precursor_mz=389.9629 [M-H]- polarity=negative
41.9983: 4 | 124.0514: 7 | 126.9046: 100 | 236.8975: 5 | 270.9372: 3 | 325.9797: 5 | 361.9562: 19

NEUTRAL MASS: 390.9697
FORMULA: C11H11ClIN5O
FRAGMENTS: 236.8975 C6H3ClI-, 126.9046 I-, 41.9983 CNO-
RDBE: 8
SMILES: CCCn1nnc(NC(=O)c2cc(I)ccc2Cl)n1
INSTRUMENT: Orbitrap ID-X
COLLISION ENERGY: NCE 15/20/60 merged
